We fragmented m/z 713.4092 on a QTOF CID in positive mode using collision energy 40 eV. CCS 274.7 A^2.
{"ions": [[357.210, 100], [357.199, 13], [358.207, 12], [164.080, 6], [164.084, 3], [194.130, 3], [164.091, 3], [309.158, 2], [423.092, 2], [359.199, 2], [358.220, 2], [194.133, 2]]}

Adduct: [2M+H]+. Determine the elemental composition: C20H25FN4O. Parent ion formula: C40H51F2N8O2+. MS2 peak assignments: 164.080 C8H10N3O+. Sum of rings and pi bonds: 10. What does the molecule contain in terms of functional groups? urea; benzene ring; piperidine; imidazole; aryl fluoride. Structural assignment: Cc1cc(F)ccc1C1CCN(C(=O)NC2CCc3[nH]cnc3C2)CC1.
